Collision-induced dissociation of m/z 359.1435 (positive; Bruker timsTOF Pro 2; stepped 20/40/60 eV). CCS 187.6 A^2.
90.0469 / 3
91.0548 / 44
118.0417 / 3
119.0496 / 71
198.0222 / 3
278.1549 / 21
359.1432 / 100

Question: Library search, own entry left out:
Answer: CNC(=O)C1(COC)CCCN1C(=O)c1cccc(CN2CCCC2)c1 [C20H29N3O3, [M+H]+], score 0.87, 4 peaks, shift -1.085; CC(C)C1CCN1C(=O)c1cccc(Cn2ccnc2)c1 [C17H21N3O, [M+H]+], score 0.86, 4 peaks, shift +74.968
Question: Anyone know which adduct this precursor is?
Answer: [M+H]+
Question: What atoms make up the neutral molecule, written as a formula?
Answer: C19H22N2O3S
Question: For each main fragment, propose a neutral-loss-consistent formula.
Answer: 278.1549 C19H20NO+; 119.0496 C8H7O+; 91.0548 C7H7+
Question: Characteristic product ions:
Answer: 91.0548 = benzyl/tropylium
Question: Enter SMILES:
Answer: NS(=O)(=O)Cc1cccc(C(=O)N2CCC(c3ccccc3)CC2)c1
Question: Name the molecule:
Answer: [3-(4-phenylpiperidine-1-carbonyl)phenyl]methanesulfonamide
